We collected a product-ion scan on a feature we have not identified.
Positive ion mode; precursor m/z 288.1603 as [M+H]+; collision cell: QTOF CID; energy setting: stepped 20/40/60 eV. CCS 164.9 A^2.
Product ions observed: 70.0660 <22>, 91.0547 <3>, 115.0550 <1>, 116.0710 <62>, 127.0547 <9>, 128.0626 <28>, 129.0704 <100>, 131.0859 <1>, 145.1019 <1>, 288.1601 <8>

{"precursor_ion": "C17H22NO3+", "fragments": "129.0704 C10H9+; 128.0626 C10H8+; 127.0547 C10H7+; 116.0710 C5H10NO2+; 70.0660 C4H8N+", "formula": "C17H21NO3", "rdbe": "8", "groups": "carboxylic acid, amide, benzene ring, pyrrolidine", "smiles": "O=C(O)C1CCCN1C(=O)CC1CCc2ccccc2C1"}
